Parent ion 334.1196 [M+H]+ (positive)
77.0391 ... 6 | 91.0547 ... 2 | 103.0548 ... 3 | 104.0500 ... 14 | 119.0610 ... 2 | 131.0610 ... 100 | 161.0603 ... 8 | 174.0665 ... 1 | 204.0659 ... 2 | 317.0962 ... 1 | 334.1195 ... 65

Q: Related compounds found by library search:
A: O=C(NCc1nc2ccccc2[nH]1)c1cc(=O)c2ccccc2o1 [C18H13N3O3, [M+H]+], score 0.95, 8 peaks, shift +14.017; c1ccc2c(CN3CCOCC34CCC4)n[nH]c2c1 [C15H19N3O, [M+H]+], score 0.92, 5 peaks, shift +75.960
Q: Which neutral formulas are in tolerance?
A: C19H15N3O3 (+2.9 ppm), C12H23F3NO2PS (-4.8 ppm), C15H19F3NO2P (+5.3 ppm), C14H24ClN3S2 (+6.9 ppm); 70 CHNOPSFCl formulas within 10 ppm
Q: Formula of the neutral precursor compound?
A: C19H15N3O3
Q: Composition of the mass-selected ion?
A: C19H16N3O3+
Q: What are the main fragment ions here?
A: 161.0603 C10H9O2+; 131.0610 C8H7N2+; 77.0391 C6H5+
Q: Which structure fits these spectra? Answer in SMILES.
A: Cc1ccc2oc(C(=O)NCc3nc4ccccc4[nH]3)cc(=O)c2c1
Q: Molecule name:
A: N-[(1H-1,3-benzodiazol-2-yl)methyl]-6-methyl-4-oxo-4H-chromene-2-carboxamide
Q: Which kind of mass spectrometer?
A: Bruker timsTOF Pro 2
Q: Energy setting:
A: 20/40/60 eV combined
Q: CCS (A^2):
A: 187.9
